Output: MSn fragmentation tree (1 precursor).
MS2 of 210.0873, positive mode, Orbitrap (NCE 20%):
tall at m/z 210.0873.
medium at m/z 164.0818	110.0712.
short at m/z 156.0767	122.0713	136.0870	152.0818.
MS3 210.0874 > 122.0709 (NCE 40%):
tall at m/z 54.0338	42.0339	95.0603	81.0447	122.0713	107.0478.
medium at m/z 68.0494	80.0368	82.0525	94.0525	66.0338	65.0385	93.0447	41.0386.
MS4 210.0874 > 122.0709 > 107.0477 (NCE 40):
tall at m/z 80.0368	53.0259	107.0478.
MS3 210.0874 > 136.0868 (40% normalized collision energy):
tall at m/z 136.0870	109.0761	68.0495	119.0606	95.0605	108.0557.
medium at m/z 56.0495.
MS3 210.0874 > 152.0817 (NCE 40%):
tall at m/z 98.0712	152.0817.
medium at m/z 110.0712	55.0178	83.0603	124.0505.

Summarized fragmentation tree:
C9H12N3O3+ -(C3H4O3)-> C6H8N3+ -(CH3)-> C5H5N3+
C9H12N3O3+ -(C2H2O3)-> C7H10N3+
C9H12N3O3+ -(C2H2O2)-> C7H10N3O+
Ion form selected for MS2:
[M+H]+
Predicted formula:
C9H11N3O3
SMILES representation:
O=C1CCn2nc(C)cc2N1CC(=O)O
